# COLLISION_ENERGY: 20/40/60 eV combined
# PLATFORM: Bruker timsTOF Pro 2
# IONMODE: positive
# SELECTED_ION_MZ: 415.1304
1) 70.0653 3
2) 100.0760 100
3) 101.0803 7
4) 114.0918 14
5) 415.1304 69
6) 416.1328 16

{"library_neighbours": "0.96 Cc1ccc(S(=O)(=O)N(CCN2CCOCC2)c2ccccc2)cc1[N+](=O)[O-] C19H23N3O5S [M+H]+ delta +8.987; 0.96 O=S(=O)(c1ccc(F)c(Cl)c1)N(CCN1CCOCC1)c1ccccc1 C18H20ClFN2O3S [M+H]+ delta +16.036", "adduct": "[M+H]+", "candidate_formulas": "C19H21F3N2O3S (+1.5 ppm), C11H26ClF2N4O6P (-3.7 ppm), C11H21Cl2FN10O2 (+5.1 ppm), C29H18O3 (-6.0 ppm), C15H24F2N2O7S (-9.9 ppm); 213 CHNOPSFCl formulas within 10 ppm", "formula": "C19H21F3N2O3S", "fragments": "114.0918 C6H12NO+, 100.0760 C5H10NO+, 70.0653 C4H8N+", "diagnostic_ions": "100.0760 = methylene-morpholinium", "smiles": "S(=O)(=O)(c1ccc(C(F)(F)F)cc1)N(CCN1CCOCC1)c1ccccc1"}
